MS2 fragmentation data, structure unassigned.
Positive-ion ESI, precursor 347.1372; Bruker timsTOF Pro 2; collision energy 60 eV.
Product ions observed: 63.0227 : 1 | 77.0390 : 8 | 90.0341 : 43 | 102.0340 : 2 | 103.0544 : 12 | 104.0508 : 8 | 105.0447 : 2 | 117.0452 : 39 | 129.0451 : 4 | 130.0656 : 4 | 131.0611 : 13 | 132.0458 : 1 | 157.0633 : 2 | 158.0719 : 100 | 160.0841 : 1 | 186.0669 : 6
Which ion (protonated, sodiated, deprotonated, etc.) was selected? [M+H]+
Neutral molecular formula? C17H14N8O
Predicted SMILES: Cc1nc(-c2cccc(C(=O)Nc3cccc(-c4nnn[nH]4)c3)c2)n[nH]1
Which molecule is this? 3-(5-methyl-1H-1,2,4-triazol-3-yl)-N-[3-(1H-1,2,3,4-tetrazol-5-yl)phenyl]benzamide
